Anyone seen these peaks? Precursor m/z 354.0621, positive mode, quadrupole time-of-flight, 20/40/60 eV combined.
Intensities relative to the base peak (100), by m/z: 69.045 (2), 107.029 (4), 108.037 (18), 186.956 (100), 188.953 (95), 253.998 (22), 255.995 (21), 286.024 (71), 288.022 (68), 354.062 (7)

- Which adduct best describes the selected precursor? [M+H]+
- Looking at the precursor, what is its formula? C15H18BrFN3O+
- Which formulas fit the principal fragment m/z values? 286.024 C12H14BrFNO+; 253.998 C11H10BrFN+; 186.956 C7H5BrF+; 108.037 C7H5F+; 107.029 C7H4F+
- The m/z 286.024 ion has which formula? C12H14BrFNO+
- From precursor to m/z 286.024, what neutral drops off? C3H4N2
- Top-ranked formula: C15H17BrFN3O
- Hydrogen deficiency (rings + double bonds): 8
- Any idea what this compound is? 2-[(4R)-1-[(2-bromo-6-fluorophenyl)methyl]-4-methoxypyrrolidin-2-yl]-1H-imidazole
- Report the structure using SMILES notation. COC1CC(c2ncc[nH]2)N(Cc2c(F)cccc2Br)C1
